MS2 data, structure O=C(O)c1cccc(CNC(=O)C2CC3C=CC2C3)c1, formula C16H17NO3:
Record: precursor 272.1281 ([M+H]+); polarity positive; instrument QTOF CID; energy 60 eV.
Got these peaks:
strong (>30%): 135.045 [C8H7O2+] 77.039 [C6H5+]
medium (5-30%): 107.049 [C7H7O+] 106.065 [C7H8N+] 91.054 [C7H7+] 89.039 [C7H5+] 79.054 [C6H7+]
weak (<5%): 136.074 115.053
Ion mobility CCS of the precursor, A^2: 164.2
